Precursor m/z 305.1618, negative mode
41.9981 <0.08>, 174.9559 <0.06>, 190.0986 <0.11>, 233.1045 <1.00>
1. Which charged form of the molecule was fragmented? [M-H]-
2. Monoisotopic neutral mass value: 306.1692
3. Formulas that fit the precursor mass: C15H22N4O3 (-0.4 ppm), C15H30O2S2 (+1.2 ppm), C12H23FN4O4 (-4.1 ppm); 8 CHNOPSFCl formulas within 5 ppm
4. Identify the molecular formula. C15H22N4O3
5. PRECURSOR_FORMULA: C15H21N4O3-
6. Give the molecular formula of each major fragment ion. 233.1045 C11H13N4O2-; 190.0986 C10H12N3O-; 41.9981 CNO-
7. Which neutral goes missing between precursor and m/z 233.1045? C4H8O
8. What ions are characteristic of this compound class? 41.9981 = cyanate
9. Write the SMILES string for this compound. [nH]1c(N2CCCC(NC(=O)OCC3CC3)C2)nc(C)cc1=O
10. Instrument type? Orbitrap ID-X
11. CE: NCE 20%
